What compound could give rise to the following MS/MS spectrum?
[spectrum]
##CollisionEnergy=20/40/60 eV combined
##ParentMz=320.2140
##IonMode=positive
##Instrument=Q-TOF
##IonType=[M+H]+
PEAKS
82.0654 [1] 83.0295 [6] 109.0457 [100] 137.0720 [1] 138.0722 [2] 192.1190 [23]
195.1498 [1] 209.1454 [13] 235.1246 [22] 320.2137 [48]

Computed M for [M+H]+: 320.2140 - 1.0073 = 319.2067
13 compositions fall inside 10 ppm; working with C18H26FN3O (+2.3 ppm; RDBE 7).
Observed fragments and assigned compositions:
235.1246 C13H16FN2O+, loss of C5H11N
209.1454 C12H18FN2+, loss of C6H9NO
192.1190 C12H15FN+, loss of C6H12N2O
109.0457 C7H6F+, loss of C11H21N3O; fluorobenzyl
This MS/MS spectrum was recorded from O=C(NCCC1CC1)NC1CCN(Cc2ccccc2F)CC1, which has the formula C18H26FN3O.
